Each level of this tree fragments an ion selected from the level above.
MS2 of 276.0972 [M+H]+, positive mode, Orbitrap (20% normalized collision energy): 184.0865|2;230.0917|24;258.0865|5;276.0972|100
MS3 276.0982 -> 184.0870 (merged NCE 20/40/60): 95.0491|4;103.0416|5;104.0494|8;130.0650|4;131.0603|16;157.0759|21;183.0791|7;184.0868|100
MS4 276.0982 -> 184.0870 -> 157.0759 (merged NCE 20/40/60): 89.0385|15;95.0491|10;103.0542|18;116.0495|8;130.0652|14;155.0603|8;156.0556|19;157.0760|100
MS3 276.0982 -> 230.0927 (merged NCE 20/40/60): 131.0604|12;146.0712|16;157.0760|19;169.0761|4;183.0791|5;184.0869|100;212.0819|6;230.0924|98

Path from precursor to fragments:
C13H14N3O4+ -(C2H4O4)-> C11H10N3+ -(CHN)-> C10H9N2+
C13H14N3O4+ -(CH2O2)-> C12H12N3O2+
From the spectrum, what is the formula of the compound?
C13H13N3O4
SMILES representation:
C(=O)(O)C(CCC(=O)O)Nc1ncnc2ccccc12
